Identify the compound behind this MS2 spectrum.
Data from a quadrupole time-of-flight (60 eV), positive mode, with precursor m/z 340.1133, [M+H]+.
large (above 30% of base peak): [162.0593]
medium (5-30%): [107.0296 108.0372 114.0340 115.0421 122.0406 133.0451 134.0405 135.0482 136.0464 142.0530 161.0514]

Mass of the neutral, [M+H]+ basis: 340.1133 - 1.0073 = 339.1060 Da
formula_candidates=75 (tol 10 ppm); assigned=C15H18FN3O3S; error=+2.2 ppm; rdbe=8
With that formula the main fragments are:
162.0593 C6H12NO2S+, loss of C9H7FN2O
161.0514 C9H6FN2+, loss of C6H13NO3S
Substructure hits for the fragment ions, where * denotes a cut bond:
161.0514 *c1ccc(-n2cccn2)c(F)c1
Confirmed: CC1CN(S(=O)(=O)c2ccc(-n3cccn3)c(F)c2)CC(C)O1 (C15H18FN3O3S).
Note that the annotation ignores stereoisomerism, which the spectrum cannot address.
